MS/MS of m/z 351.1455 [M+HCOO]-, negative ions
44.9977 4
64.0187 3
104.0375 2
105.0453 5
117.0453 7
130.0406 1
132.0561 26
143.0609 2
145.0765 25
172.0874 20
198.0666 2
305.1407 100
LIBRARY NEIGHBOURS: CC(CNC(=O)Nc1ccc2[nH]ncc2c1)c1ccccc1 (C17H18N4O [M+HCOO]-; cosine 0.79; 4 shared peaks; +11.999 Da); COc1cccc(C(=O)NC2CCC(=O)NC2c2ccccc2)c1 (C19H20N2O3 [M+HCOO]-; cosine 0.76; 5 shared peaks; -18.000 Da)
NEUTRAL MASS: 306.1481
FORMULA: C18H18N4O
SMILES: Cc1cc(NC2CCC(=O)NC2c2ccccc2)ncc1C#N
INSTRUMENT: Orbitrap ID-X
COLLISION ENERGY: merged NCE 15/20/60
